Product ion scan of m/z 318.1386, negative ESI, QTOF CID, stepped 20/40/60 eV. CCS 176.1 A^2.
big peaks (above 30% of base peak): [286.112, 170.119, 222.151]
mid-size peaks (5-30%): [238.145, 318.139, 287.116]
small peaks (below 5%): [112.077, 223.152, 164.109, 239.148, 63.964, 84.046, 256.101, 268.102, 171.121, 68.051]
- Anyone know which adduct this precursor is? [M-H]-
- What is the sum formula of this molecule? C14H25NO5S
- Groups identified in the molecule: amide; sulfone; methoxy
- Connectivity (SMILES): COC1CS(=O)(=O)CC1NC(=O)C1CC(C)(C)OC1(C)C
